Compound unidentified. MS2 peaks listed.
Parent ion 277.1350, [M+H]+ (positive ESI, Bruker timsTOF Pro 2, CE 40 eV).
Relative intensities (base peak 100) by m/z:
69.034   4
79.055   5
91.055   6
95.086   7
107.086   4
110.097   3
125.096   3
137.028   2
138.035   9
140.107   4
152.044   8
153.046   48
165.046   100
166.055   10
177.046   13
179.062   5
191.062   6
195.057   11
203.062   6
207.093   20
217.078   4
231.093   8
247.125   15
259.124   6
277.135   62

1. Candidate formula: C15H17FN2O2
2. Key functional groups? aniline nitrogen, benzene ring, pyrrolidine, aryl fluoride
3. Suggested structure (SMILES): C1OCC2C1N(c1nc3c(F)cccc3o1)CC2(C)C
